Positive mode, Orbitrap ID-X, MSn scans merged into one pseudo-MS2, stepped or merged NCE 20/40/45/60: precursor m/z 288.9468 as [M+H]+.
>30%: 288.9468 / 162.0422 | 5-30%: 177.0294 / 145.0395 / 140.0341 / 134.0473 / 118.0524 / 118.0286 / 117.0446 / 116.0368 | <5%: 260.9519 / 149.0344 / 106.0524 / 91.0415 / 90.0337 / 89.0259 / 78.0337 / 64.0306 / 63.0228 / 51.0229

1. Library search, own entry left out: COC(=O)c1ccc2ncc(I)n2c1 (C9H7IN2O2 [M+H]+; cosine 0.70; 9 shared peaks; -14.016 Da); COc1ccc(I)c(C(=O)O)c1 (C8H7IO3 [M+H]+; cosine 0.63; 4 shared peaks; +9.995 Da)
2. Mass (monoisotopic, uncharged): 287.9396
3. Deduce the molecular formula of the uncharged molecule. C8H5IN2O2
4. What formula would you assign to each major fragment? 162.0422 C8H6N2O2+; 145.0395 C8H5N2O+; 117.0446 C7H5N2+
5. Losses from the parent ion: I (an iodine radical) to 162.0422
6. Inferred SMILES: O=C(O)c1cnc2c(I)c[nH]c2c1
